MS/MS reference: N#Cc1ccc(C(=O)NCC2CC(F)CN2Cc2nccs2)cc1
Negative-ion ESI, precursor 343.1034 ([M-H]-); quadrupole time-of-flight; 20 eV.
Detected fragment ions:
ABUNDANT (above 30% of base peak): 323.0973 [C17H15N4OS-] | LESS ABUNDANT (5-30%): 145.0409 [C8H5N2O-] / 158.0486 [C9H6N2O-] / 343.1040 [C17H16FN4OS-] | LOW ABUNDANCE (below 5%): 102.0349 [C7H4N-] / 220.0551 [C10H10N3OS-]
